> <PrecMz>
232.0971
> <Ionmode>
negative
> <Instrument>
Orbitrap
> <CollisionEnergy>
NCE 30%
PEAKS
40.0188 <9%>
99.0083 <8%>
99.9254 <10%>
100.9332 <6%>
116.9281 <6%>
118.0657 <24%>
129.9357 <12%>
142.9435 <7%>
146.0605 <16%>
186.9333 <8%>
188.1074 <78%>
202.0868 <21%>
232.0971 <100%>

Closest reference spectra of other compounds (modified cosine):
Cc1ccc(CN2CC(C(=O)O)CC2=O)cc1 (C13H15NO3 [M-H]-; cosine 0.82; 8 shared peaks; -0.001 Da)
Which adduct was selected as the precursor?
[M-H]-
Monoisotopic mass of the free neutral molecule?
233.1052
Identify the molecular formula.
C13H15NO3
Assign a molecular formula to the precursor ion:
C13H14NO3-
Write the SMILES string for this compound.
CC(c1ccccc1)N1CC(C(=O)O)CC1=O
